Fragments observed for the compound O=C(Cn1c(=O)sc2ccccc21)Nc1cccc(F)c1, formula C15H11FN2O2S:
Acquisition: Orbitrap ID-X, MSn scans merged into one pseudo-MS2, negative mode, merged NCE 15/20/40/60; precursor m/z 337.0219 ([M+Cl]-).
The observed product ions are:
57.9756:198 134.0070:269 136.0225:999 150.0018:317 164.0174:384 257.0551:37 301.0449:397
